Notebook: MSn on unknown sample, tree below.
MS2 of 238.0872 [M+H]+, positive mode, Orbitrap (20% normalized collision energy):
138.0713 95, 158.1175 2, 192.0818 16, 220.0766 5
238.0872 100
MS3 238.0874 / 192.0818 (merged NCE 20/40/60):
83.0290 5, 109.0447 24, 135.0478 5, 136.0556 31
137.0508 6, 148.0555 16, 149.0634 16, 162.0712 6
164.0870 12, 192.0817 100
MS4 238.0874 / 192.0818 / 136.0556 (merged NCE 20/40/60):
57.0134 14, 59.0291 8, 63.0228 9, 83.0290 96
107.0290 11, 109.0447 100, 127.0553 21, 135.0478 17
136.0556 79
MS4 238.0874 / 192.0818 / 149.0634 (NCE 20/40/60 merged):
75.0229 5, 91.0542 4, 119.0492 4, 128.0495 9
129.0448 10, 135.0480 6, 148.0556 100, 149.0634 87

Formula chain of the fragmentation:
C12H13FNO3+, minus CH2O2 gives C11H11FNO+, minus C3H4O gives C8H7FN+
C12H13FNO3+, minus CH2O2 gives C11H11FNO+, minus C2H3O gives C9H8FN+
FORMULA	C12H12FNO3
SMILES	Cc1ccc(N2CC(C(=O)O)CC2=O)cc1F
